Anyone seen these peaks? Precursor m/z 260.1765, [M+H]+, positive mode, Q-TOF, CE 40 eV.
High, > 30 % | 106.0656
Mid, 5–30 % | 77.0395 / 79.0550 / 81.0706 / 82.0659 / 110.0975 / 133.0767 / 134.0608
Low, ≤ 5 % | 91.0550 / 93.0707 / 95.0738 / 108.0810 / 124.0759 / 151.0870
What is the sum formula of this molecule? C15H21N3O
Can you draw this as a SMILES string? Cc1cnc(C(=O)NC2CCNC23CCC3)c(C)c1
